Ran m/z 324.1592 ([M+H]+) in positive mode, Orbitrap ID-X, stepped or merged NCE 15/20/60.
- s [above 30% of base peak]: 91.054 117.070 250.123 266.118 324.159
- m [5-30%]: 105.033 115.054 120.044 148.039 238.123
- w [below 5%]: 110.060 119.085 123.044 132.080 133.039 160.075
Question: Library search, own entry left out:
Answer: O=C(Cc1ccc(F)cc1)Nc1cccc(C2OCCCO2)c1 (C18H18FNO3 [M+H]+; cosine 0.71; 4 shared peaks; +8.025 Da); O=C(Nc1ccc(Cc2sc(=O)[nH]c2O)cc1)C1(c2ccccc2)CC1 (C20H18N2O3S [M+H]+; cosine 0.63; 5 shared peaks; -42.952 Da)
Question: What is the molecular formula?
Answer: C20H21NO3
Question: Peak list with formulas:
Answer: 266.118 C17H16NO2+; 250.123 C17H16NO+; 238.123 C16H16NO+; 148.039 C8H6NO2+; 120.044 C7H6NO+; 117.070 C9H9+; 115.054 C9H7+; 91.054 C7H7+
Question: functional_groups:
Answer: amide; benzene ring
Question: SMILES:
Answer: O=C(Nc1cccc(C2OCCCO2)c1)C1(c2ccccc2)CC1
